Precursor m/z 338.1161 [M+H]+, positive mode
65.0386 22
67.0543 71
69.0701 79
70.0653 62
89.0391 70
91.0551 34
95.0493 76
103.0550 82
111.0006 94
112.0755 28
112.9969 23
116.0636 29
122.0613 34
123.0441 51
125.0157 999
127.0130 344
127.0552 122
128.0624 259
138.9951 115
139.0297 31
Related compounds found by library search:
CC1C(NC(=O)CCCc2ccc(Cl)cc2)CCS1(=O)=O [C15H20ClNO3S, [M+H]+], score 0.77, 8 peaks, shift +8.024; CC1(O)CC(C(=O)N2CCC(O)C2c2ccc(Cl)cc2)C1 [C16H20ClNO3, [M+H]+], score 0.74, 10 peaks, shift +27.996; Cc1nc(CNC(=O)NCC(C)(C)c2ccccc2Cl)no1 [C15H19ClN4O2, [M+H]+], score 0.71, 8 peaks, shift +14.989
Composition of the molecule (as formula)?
C17H20ClNO4
For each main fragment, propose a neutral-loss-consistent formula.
128.0624 C10H8+; 127.0552 C10H7+; 125.0157 C7H6Cl+
Count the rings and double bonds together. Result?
8
Write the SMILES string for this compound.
O=C(O)CC1(CC(=O)N2CCC(O)C2c2ccc(Cl)cc2)CC1
Instrument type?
Bruker timsTOF Pro 2
Collision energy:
60 eV
Collision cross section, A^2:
175.8
